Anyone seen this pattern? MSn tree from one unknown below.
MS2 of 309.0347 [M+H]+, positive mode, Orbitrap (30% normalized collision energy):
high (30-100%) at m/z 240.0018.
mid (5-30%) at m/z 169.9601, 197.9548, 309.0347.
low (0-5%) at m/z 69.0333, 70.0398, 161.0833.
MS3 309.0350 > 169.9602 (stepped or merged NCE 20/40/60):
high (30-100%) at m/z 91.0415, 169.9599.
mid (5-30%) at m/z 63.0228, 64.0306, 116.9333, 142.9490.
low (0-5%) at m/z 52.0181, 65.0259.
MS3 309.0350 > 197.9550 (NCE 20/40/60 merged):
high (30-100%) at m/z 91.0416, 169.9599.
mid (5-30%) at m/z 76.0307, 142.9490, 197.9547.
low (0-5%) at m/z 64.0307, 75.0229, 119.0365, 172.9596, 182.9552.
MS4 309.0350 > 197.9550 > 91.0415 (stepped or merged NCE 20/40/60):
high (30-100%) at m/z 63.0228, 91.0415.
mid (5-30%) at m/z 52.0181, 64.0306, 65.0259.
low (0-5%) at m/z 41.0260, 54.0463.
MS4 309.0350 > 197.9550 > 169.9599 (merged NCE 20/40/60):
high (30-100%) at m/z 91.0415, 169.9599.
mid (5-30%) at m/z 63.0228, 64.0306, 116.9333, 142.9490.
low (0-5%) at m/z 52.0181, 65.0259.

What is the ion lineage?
C12H14BrN4O+ -(C6H9N3O)-> C6H5BrN+
C12H14BrN4O+ -(C5H9N3)-> C7H5BrNO+ -(CBrO)-> C6H5N+
C12H14BrN4O+ -(C5H9N3)-> C7H5BrNO+ -(CO)-> C6H5BrN+
formula	C12H13BrN4O
smiles	O=C(Nc1ccc(Br)cc1)C(C)Cn1cncn1
